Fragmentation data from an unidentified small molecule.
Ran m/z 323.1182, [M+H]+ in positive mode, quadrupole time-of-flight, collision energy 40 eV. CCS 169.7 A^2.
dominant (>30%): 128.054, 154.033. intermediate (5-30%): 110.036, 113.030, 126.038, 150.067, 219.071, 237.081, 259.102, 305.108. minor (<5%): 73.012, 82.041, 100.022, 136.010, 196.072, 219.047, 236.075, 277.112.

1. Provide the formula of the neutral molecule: C14H18N4O3S
2. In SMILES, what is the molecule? CCc1nc(C)c(C(=O)Nc2ccn(C(C)(C)C(=O)O)n2)s1
3. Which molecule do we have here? 2-[3-(2-ethyl-4-methyl-1,3-thiazole-5-amido)-1H-pyrazol-1-yl]-2-methylpropanoic acid
